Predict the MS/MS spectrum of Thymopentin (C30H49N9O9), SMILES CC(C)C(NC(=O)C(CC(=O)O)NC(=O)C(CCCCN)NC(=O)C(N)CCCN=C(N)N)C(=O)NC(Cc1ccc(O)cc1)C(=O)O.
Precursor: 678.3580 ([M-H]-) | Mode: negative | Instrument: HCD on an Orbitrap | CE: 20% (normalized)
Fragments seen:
strong (>30%): 359.1241 678.3556
medium (5-30%): 300.2128 377.1335 660.3442
